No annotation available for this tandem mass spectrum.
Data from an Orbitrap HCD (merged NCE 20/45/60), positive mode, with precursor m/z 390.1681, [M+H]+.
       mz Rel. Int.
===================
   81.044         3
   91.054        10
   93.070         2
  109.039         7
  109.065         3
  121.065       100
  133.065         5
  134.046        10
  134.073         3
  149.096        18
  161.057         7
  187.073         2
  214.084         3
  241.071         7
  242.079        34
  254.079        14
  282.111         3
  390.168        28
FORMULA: C20H19N7O2
CLASS: Triazolopyrimidines
SMILES: COc1ccc(CCCn2ncc3c2nc(N)n2nc(-c4ccco4)nc32)cc1
